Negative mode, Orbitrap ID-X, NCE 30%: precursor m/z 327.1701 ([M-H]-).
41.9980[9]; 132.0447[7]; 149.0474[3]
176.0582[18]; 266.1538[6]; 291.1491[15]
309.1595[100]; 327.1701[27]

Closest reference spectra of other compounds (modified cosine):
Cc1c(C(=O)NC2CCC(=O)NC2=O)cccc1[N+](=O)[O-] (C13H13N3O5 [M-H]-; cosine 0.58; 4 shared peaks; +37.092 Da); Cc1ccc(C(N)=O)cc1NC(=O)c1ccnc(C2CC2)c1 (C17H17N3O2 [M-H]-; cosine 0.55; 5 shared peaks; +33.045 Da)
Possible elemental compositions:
C13H25N6O2P (-0.9 ppm), C11H28N4O5S (-2.0 ppm), C19H24N2O3 (-4.0 ppm); 19 CHNOPSFCl formulas within 5 ppm
Which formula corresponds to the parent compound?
C19H24N2O3
For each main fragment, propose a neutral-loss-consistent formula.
309.1595 C19H21N2O2-; 291.1491 C19H19N2O-; 176.0582 C9H8N2O2-
Are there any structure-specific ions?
41.9980 = cyanate
Name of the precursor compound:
labetalol
What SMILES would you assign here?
CC(CCc1ccccc1)NCC(O)c1ccc(O)c(C(N)=O)c1
